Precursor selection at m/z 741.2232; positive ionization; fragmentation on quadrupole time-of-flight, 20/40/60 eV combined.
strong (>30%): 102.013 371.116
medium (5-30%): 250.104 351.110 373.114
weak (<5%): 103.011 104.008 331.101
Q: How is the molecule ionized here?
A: [2M+H]+
Q: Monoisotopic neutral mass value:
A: 370.1075
Q: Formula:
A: C16H17F3N4OS
Q: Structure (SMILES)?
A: O=C(NCC1(c2cccc(C(F)(F)F)c2)CCCC1)Nc1nncs1
